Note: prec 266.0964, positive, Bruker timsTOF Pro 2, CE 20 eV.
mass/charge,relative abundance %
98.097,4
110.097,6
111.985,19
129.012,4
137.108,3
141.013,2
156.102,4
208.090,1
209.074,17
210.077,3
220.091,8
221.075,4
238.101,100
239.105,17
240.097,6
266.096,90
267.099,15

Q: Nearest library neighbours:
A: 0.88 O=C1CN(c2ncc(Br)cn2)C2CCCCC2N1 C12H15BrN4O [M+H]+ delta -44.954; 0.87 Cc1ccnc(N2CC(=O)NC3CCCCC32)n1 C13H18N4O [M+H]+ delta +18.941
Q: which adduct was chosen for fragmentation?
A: [M+H]+
Q: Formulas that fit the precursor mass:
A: C10H9F2N7 (+1.4 ppm), C6H14F3N3O5 (+2.1 ppm), C12H15N3O2S (+2.4 ppm), C7H15F4N3OS (+7.3 ppm); 23 CHNOPSFCl formulas within 10 ppm
Q: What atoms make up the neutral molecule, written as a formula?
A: C12H15N3O2S
Q: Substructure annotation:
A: amide, lactam, piperazine, thiazole
Q: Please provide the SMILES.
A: O=C1CN(C(=O)c2cscn2)C2CCCCC2N1
